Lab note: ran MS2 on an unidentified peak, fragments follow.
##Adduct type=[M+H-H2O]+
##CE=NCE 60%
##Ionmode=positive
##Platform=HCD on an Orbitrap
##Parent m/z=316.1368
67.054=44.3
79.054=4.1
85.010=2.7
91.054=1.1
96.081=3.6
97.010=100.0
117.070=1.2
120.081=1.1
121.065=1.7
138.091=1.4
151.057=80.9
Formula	C18H23NO3S
Smiles	Cc1cc(C(O)CNC(=O)C2(c3cccs3)CCCC2)c(C)o1
